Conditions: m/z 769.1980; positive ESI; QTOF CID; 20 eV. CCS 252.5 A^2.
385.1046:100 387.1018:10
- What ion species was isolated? [2M+H]+
- Chemical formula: C17H16ClF3N4O
